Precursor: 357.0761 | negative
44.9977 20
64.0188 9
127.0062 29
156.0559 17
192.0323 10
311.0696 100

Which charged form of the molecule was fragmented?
[M+HCOO]-
Uncharged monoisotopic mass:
312.0778
Anyone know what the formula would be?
C16H13ClN4O
Structure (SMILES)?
Cc1c(C(=O)Nc2ccccc2)cnn1-c1cccnc1Cl
Which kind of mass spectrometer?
Orbitrap ID-X
Which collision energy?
NCE 15/20/60 merged
